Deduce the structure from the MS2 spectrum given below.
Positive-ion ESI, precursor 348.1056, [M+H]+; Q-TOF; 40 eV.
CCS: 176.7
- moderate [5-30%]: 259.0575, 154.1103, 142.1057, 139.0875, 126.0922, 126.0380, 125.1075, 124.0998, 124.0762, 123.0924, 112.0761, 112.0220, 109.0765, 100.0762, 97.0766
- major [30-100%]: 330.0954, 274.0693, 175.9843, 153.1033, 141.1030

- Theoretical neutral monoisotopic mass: 347.0973
- Peak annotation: 330.0954 C13H20N3O3S2+; 274.0693 C10H16N3O2S2+; 175.9843 C5H6NO2S2+; 154.1103 C8H14N2O+; 153.1033 C8H13N2O+; 141.1030 C7H13N2O+; 112.0761 C6H10NO+; 100.0762 C5H10NO+
- Which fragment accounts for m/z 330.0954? C13H20N3O3S2+
- Formula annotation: C13H21N3O4S2
- Putative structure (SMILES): Cc1nc(C)c(S(=O)(=O)N2CCN3CCOCC3(CO)C2)s1
